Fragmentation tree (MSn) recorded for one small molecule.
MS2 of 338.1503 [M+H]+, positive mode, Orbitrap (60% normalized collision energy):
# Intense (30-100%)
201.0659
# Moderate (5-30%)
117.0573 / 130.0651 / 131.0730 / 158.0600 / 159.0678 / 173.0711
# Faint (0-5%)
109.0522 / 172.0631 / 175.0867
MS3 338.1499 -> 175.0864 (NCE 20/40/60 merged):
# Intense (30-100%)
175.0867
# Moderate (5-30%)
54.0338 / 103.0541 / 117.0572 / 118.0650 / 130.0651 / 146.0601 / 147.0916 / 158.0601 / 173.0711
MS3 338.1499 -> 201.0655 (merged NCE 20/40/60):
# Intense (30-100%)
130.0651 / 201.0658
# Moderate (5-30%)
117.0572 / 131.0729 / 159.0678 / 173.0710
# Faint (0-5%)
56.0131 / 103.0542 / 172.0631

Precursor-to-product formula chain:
C19H20N3O3+ -(C9H9NO2)-> C10H11N2O+
C19H20N3O3+ -(C8H11NO)-> C11H9N2O2+
{"formula": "C19H19N3O3", "smiles": "CCOc1ccccc1NC(=O)NCc1ccc(-c2ccco2)nc1"}
